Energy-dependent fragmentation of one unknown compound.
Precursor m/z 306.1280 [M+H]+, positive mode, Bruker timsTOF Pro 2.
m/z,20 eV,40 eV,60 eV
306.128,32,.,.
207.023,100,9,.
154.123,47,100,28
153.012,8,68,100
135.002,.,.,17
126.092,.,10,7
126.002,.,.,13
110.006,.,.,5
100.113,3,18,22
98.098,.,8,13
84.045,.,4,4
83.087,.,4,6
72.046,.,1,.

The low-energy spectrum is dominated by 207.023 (C9H7N2O2S+), the high-energy spectrum by 153.012 (C6H5N2OS+).
Q: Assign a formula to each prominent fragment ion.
207.023 C9H7N2O2S+; 154.123 C9H16NO+; 153.012 C6H5N2OS+; 135.002 C6H3N2S+; 100.113 C6H14N+; 98.098 C6H12N+
Give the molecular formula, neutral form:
C15H19N3O2S
Candidate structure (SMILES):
n1(CCC(=O)N2CCCCC2C)cnc2sccc2c1=O
